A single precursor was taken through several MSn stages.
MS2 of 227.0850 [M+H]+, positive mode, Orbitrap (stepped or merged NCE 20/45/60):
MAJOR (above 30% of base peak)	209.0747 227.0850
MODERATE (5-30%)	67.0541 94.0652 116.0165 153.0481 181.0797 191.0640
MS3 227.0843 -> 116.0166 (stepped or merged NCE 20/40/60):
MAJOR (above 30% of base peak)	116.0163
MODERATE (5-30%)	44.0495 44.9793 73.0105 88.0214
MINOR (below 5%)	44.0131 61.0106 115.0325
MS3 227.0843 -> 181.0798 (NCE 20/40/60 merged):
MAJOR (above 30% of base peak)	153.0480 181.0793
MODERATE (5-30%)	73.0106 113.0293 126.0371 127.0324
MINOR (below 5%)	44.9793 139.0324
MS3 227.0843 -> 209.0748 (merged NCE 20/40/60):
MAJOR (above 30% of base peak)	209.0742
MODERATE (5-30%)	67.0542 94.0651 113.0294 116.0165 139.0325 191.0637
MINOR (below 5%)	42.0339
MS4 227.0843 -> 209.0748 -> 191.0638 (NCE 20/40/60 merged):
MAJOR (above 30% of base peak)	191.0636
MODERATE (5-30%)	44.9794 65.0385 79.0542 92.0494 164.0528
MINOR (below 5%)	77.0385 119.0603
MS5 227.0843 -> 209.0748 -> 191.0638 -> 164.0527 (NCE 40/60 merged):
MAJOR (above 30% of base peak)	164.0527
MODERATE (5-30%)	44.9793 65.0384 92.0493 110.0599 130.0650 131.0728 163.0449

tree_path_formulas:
C10H15N2O2S+ -(CH2O2)-> C9H13N2S+
C10H15N2O2S+ -(H2O)-> C10H13N2OS+ -(H2O)-> C10H11N2S+ -(CHN)-> C9H10NS+
1. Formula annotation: C10H14N2O2S
2. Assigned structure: Cc1csc(N2CCCC(C(=O)O)C2)n1
